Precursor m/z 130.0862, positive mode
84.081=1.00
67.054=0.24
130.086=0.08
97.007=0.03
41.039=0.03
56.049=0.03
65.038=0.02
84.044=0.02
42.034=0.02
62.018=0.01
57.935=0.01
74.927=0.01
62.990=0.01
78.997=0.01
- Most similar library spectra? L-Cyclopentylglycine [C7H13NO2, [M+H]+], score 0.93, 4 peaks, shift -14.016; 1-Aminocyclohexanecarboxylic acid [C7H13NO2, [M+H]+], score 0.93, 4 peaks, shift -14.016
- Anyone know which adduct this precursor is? [M+H]+
- Candidate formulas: C6H11NO2 (-0.4 ppm)
- Which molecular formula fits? C6H11NO2
- Precursor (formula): C6H12NO2+
- Major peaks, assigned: 84.081 C5H10N+, 67.054 C5H7+
- Rings/DBs: 2
- Compound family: Organic acids and derivatives > Carboxylic acids and derivatives > Amino acids, peptides, and analogues
- Give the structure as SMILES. NC1(C(=O)O)CCCC1
- Known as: cycloleucine
- Occurs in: Streptomyces hydrogenans
- Instrument: Orbitrap ID-X
- Collision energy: NCE 20/30/60 merged
